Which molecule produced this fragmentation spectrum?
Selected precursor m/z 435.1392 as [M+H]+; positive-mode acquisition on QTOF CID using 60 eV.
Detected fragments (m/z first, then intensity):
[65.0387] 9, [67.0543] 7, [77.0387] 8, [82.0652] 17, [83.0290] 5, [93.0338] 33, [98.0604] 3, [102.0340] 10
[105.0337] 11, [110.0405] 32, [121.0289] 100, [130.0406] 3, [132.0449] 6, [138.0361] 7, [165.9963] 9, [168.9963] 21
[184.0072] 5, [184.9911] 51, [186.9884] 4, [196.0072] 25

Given [M+H]+, one obtains M = 435.1392 - 1.0073 = 434.1319 Da.
Tolerance 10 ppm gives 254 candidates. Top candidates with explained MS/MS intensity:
C20H21F2N4O3P 0.0 ppm, 100%
C14H23FN8O3S2 +0.2 ppm, 100%
C16H18F4N6O4 -1.5 ppm, 100%
C16H22Cl2F2N8 +1.5 ppm, 100%
C21H23FN2O5S +1.7 ppm, 100%
Tie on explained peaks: C21H23FN2O5S vs C16H18F4N6O4. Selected C21H23FN2O5S at +1.7 ppm, RDBE 11.
MS2 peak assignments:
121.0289 C7H5O2+, loss of C14H19FN2O3S
110.0405 C6H5FN+, loss of C15H19NO5S
105.0337 C7H5O+, loss of C14H19FN2O4S; benzoyl
93.0338 C6H5O+, loss of C15H19FN2O4S
82.0652 C5H8N+, loss of C16H16FNO5S
Final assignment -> ethyl 2-({4-[(4-fluorophenyl)carbamoyl]piperidin-1-yl}sulfonyl)benzoate, C21H23FN2O5S, CCOC(=O)c1ccccc1S(=O)(=O)N1CCC(C(=O)Nc2ccc(F)cc2)CC1
